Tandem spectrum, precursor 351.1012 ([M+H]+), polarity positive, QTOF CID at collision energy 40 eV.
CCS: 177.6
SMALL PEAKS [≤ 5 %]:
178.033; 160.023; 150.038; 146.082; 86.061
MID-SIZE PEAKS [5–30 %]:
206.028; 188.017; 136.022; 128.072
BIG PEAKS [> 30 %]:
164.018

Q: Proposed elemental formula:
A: C16H18N2O5S
Q: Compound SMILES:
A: O=C(O)CC1CN(C(=O)CC2Sc3ccccc3NC2=O)CCO1
